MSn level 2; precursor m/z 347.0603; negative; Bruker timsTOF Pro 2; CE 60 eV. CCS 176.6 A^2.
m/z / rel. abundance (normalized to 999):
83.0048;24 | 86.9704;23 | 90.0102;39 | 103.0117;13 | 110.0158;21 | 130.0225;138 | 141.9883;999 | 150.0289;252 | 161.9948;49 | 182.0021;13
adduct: [M-H]-
formula: C13H12F4N4OS
smiles: O=C(CCSc1nncn1CC(F)(F)F)Nc1cccc(F)c1
